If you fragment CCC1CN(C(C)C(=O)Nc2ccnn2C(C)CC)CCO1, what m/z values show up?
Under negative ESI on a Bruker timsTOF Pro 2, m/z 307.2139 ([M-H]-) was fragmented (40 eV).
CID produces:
s, over 30% | 82.0411; 108.0209; 164.1190; 252.1535
m, 5 to 30% | 192.1122; 193.1106; 251.1512
